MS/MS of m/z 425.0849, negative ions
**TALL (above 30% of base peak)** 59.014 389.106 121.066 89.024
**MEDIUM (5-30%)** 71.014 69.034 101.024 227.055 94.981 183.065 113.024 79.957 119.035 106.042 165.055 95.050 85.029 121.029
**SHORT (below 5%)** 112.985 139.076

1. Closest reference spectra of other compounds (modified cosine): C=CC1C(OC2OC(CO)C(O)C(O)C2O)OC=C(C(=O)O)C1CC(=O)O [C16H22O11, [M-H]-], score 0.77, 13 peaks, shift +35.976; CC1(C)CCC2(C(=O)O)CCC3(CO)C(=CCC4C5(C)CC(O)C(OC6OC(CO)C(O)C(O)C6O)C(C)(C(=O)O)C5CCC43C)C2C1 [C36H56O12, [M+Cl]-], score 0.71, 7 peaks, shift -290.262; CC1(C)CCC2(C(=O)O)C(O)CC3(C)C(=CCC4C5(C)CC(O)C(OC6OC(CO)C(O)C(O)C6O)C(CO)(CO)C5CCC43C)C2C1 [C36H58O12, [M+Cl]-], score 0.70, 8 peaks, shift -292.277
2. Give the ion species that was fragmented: [M+Cl]-
3. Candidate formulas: C16H21F2N2O5P (-0.3 ppm), C16H22O11 (-1.8 ppm), C11H19N8O6P (-2.6 ppm); 77 CHNOPSFCl formulas within 5 ppm
4. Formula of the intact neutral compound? C16H22O11
5. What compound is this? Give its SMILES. C1(C(=O)O)=COC(OC2OC(CO)C(O)C(O)C2O)C2C(C)OC(=O)CC12
6. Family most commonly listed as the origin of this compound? Oleaceae
7. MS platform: Orbitrap ID-X, MSn scans merged into one pseudo-MS2
8. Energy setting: stepped or merged NCE 15/20/40/60
